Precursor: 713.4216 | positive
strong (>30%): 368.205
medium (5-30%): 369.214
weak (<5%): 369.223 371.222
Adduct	[2M+Na]+
Formula	C18H27N5O2
Instrument	Bruker timsTOF Pro 2
Collision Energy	20 eV
Ccs	265.0
